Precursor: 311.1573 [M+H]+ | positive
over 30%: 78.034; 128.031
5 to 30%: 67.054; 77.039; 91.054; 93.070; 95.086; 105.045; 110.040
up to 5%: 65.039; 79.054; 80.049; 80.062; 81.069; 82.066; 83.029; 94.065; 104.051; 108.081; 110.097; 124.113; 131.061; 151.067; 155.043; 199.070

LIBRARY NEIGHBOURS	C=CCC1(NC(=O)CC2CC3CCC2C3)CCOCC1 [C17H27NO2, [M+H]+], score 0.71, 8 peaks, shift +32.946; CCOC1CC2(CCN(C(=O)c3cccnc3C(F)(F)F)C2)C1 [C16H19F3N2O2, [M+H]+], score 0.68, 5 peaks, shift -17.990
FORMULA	C16H20F2N2O2
FRAGMENTS	128.031 C6H4F2N+; 95.086 C7H11+; 93.070 C7H9+; 78.034 C5H4N+; 67.054 C5H7+
RDBE	7
SMILES	O=C(N1CCOC2(CCCCC2)C1)C(F)(F)c1ccccn1
NAME	2,2-difluoro-1-{1-oxa-4-azaspiro[5.5]undecan-4-yl}-2-(pyridin-2-yl)ethan-1-one
INSTRUMENT	Bruker timsTOF Pro 2
COLLISION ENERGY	60 eV
CCS	167.6
